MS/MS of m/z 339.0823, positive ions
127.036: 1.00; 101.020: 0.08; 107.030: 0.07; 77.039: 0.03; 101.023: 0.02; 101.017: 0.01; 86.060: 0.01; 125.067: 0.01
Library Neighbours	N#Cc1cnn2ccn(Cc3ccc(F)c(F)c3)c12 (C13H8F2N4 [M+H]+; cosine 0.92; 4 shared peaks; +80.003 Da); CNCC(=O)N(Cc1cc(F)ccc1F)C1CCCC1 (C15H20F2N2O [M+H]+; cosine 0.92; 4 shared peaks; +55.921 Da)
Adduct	[M+NH4]+
Candidate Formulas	C12H13F2NO5S (+0.7 ppm), C9H13FN5O3PS (+7.5 ppm), C8H9F2N7O3S (+9.1 ppm), C13H12N3O5P (-9.3 ppm); 77 CHNOPSFCl formulas within 10 ppm
Formula	C12H13F2NO5S
Smiles	O=C(O)C1COCCN1S(=O)(=O)Cc1cccc(F)c1F
Instrument	Bruker timsTOF Pro 2
Collision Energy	60 eV
Ccs	168.6
